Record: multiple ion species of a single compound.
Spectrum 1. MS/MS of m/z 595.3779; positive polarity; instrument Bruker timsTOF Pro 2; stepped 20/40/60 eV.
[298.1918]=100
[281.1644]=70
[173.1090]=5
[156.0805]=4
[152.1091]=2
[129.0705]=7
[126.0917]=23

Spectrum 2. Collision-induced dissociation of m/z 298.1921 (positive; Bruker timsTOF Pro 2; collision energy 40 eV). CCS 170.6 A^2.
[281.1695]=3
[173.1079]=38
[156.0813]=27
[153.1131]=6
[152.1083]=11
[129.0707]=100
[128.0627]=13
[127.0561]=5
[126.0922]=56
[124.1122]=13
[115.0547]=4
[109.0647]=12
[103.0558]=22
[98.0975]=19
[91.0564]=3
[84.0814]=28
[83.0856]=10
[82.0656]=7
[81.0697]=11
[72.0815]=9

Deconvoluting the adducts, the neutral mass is 297.1853 from 595.3779 as [2M+H]+; 297.1848 from 298.1921 as [M+H]+.
{"formula": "C18H23N3O", "fragments": "from the [M+H]+ precursor, 173.1079 C11H13N2+; 156.0813 C11H10N+; 129.0707 C10H9+; 126.0922 C7H12NO+; 84.0814 C5H10N+", "smiles": "CC1(C)NC(=O)CCC1NC1CC(C#N)(c2ccccc2)C1"}
